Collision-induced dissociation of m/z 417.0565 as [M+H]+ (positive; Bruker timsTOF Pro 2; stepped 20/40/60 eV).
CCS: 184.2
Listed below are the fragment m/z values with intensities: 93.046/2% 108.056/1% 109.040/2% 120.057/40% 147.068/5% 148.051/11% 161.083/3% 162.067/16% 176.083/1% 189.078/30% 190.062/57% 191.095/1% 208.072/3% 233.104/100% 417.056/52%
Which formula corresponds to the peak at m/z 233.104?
C11H13N4O2+
What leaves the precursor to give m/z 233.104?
C7H5BrO
Which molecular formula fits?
C18H17BrN4O3
Q: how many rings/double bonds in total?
12
Does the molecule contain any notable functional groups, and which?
amide, benzene ring, pyrazole, aryl bromide
Propose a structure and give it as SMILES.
Cc1oc(-c2cnn(C)c2)nc1C(=O)N1CCOc2ccc(Br)cc2C1
